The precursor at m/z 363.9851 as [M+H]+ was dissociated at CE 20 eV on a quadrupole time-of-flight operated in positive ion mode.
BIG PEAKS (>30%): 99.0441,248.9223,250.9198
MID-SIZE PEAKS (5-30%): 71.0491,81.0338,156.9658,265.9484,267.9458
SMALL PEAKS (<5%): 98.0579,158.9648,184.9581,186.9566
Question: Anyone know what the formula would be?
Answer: C12H14BrNO5S
Question: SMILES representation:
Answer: COc1ccc(Br)cc1S(=O)(=O)NC1CC(C(=O)O)C1
